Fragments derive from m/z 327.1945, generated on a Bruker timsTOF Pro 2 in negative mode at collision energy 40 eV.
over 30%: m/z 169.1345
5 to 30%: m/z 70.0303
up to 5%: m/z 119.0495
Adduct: [M-H]-
Formula: C17H24N6O
Fragments: 169.1345 C9H17N2O-; 70.0303 C3H4NO-
Groups: amide, tertiary amine, benzene ring
Name: 2-(azepan-1-yl)-N-{[4-(1H-1,2,3,4-tetrazol-5-yl)phenyl]methyl}propanamide
Smiles: CC(C(=O)NCc1ccc(-c2nnn[nH]2)cc1)N1CCCCCC1
